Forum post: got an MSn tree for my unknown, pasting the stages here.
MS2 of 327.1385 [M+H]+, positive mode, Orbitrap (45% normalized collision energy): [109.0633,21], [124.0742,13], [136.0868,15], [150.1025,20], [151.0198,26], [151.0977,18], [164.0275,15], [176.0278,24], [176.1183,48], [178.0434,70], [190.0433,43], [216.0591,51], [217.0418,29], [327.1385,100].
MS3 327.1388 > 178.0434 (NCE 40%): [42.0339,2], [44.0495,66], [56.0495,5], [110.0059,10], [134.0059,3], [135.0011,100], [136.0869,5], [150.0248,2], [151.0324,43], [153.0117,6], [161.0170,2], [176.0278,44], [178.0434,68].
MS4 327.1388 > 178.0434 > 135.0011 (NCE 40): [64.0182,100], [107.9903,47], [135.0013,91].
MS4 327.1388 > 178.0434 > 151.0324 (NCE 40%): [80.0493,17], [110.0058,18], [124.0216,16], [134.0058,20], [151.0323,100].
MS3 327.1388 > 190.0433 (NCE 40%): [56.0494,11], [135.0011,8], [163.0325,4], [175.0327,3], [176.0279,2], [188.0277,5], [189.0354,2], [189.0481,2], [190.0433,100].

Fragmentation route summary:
C16H19N6S+ -(C8H11N3)-> C8H8N3S+ -(C2H5N)-> C6H3N2S+
C16H19N6S+ -(C8H11N3)-> C8H8N3S+ -(CHN)-> C7H7N2S+
C16H19N6S+ -(C7H11N3)-> C9H8N3S+
Q: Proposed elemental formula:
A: C16H18N6S
Q: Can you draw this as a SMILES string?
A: C1CN(c2ncnc3sccc23)CCC1c1nncn1C1CC1
